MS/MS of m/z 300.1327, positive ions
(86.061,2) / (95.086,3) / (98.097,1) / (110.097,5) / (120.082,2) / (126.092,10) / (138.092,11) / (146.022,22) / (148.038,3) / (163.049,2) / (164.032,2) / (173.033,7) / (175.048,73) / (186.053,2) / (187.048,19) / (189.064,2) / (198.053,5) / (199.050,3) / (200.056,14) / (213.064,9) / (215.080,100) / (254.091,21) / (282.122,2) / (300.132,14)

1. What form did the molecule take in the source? [M+H]+
2. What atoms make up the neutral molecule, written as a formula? C14H16F3N3O
3. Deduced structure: O=C1CCCN1C1CCN(c2cc(C(F)(F)F)ccn2)C1
4. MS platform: Bruker timsTOF Pro 2
5. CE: 40 eV
6. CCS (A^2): 163.2
